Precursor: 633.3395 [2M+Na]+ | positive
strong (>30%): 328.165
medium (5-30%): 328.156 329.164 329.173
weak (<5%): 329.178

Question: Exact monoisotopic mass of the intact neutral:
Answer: 305.1739
Question: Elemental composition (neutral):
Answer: C16H23N3O3
Question: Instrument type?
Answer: Bruker timsTOF Pro 2
Question: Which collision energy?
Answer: 20 eV
Question: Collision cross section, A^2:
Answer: 261.5
